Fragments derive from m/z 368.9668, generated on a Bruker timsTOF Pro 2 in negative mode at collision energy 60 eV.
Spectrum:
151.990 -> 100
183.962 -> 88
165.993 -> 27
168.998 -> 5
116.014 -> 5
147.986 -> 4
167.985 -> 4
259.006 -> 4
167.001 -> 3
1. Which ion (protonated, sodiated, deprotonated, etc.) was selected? [M-H]-
2. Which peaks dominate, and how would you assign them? 183.962 C7H3ClNOS-; 151.990 C7H3ClNO-; 147.986 C7H2NOS-; 116.014 C7H2NO-
3. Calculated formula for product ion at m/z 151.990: C7H3ClNO-
4. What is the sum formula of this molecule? C15H9Cl2FN2O2S
5. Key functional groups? amide, thioether, benzene ring, aryl fluoride, aryl chloride
6. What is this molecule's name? 2-[(5-chloro-1,3-benzoxazol-2-yl)sulfanyl]-N-(2-chloro-4-fluorophenyl)acetamide
7. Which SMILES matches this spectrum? O=C(CSc1nc2cc(Cl)ccc2o1)Nc1ccc(F)cc1Cl
